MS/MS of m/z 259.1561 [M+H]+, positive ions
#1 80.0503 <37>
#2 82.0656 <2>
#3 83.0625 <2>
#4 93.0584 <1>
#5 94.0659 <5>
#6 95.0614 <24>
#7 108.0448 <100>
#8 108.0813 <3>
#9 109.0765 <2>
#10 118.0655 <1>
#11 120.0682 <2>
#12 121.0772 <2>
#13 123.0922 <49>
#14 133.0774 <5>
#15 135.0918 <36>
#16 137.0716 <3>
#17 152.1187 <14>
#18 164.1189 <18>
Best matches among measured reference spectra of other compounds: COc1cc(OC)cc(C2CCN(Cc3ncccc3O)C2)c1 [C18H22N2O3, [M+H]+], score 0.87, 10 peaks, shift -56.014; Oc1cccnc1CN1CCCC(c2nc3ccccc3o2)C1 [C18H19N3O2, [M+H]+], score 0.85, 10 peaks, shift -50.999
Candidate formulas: C14H18N4O (+3.0 ppm), C13H23ClN2O (-4.1 ppm), C8H20F2N4O3 (-5.9 ppm), C9H18F4N4 (+8.0 ppm), C7H15FN10 (+8.9 ppm); 10 CHNOPSFCl formulas within 10 ppm
Deduce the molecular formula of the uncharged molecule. C14H18N4O
Precursor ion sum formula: C14H19N4O+
Key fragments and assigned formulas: 135.0918 C8H11N2+; 123.0922 C7H11N2+; 108.0448 C6H6NO+; 95.0614 C5H7N2+; 80.0503 C5H6N+
Putative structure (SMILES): Cn1cc(C2CCN(Cc3ncccc3O)C2)cn1
Which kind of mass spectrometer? Bruker timsTOF Pro 2
Energy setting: 40 eV
Collision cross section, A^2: 161.9
